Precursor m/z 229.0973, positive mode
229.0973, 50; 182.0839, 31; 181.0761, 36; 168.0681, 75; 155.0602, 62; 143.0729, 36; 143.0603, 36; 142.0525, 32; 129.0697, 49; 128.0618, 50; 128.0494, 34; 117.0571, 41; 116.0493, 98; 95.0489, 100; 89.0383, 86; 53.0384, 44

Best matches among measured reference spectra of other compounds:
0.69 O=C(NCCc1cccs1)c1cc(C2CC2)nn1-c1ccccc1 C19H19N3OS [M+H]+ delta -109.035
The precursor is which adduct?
[M+H]+
Formula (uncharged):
C13H12N2O2
Fragment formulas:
181.0761 C12H9N2+; 168.0681 C11H8N2+; 155.0602 C10H7N2+; 143.0603 C9H7N2+; 128.0494 C9H6N+
Seeing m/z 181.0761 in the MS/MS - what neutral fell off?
CH4O2
Name:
3-cyclopropyl-1-phenyl-1H-pyrazole-5-carboxylic acid
Structure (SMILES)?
O=C(O)c1cc(C2CC2)nn1-c1ccccc1
Instrument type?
Orbitrap ID-X
Collision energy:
60% (normalized)
